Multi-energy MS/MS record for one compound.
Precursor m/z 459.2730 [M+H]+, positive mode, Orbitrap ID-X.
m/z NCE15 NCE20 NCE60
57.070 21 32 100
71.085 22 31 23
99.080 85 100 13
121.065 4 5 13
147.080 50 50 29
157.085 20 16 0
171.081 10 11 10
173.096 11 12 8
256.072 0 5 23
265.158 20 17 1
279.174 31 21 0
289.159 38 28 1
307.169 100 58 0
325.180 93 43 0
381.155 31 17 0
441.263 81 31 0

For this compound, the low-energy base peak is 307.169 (C21H23O2+) and the high-energy base peak is 57.070 (C4H9+).
- Peak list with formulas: 441.263 C27H37O5+; 325.180 C21H25O3+; 307.169 C21H23O2+; 289.159 C21H21O+; 279.174 C20H23O+; 265.158 C19H21O+; 173.096 C12H13O+; 171.081 C12H11O+
- Anyone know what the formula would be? C27H38O6
- Can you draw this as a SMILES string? CC(C)(C)CC(=O)OCC(=O)C1(O)CCC2C3CCC4=CC(=O)C=CC4(C)C3C(O)CC21C
- Compound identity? prednisolone tebutate
